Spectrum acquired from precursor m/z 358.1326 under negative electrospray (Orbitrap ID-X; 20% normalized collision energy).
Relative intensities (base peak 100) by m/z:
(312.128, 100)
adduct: [M+HCOO]-
formula: C15H23NO4S
fragments: 312.128 C15H22NO4S-
groups: alcohol; methoxy; sulfonamide; benzene ring
smiles: COc1cccc(S(=O)(=O)NCC(O)C2CCCCC2)c1
